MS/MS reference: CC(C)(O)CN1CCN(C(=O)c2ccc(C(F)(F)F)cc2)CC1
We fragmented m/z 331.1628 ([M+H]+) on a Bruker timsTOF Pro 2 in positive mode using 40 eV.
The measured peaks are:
313.153 0.07 [C16H20F3N2O+]
270.111 0.18 [C14H15F3NO+]
242.080 0.49 [C12H11F3NO+]
216.064 0.04 [C10H9F3NO+]
173.022 1.00 [C8H4F3O+]
145.027 0.14 [C7H4F3+]
Collision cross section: 180.8
